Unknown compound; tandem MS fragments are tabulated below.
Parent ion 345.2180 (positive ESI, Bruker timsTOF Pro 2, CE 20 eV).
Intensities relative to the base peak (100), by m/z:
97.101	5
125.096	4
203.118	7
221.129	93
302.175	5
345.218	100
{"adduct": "[M+H]+", "formula": "C20H28N2O3", "smiles": "O=C(O)c1ccc(CN2CCN(C(=O)CC3CCCCC3)CC2)cc1"}
